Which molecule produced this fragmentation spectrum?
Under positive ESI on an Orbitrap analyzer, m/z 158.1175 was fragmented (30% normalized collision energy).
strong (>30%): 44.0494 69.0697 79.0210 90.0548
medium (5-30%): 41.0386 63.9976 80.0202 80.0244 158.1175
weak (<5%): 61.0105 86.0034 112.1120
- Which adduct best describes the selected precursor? [M+H]+
- Predicted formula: C8H15NO2
- Which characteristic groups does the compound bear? carboxylic acid, secondary amine
- Candidate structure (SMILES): CC(NC1CCCC1)C(=O)O
